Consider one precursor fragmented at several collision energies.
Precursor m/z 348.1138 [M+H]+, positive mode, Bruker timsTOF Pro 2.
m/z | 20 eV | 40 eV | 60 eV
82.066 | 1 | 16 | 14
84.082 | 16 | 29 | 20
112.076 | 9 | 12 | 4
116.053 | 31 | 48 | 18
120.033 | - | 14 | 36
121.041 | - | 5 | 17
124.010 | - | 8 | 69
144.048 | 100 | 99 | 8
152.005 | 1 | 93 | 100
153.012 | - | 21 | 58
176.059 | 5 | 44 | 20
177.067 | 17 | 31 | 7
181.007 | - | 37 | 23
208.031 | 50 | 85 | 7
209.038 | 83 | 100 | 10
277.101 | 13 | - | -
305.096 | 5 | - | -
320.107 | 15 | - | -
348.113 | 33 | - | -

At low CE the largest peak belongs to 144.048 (C6H10NOS+); by high CE, 152.005 (C4H2N5S+) is largest.
Question: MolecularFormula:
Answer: C15H17N5O3S
Question: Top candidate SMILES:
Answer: O=C1NCCCCC1Sc1nnnn1-c1ccc2c(c1)OCCO2
